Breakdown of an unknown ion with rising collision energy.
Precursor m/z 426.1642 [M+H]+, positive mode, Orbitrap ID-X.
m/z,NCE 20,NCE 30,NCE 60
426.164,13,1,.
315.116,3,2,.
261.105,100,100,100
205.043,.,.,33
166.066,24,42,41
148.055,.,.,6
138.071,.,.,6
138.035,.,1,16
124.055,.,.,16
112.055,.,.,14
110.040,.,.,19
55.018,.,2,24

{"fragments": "261.105 C14H17N2OS+; 205.043 C10H9N2OS+; 166.066 C9H9FNO+; 138.035 C7H5FNO+; 124.055 C7H7FN+; 112.055 C6H7FN+; 110.040 C6H5FN+; 55.018 C3H3O+", "formula": "C23H24FN3O2S", "smiles": "n1c2c(c(CC)c(C#N)c1SCCC(=O)Nc1ccc(F)cc1)C(=O)CC(C)(C)C2"}
